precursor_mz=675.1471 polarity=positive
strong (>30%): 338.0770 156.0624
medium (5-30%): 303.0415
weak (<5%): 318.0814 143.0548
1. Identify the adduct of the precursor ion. [2M+H]+
2. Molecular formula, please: C15H13F2N3O2S
3. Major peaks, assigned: 338.0770 C15H14F2N3O2S+
4. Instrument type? Bruker timsTOF Pro 2
5. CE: 40 eV
6. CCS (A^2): 239.0
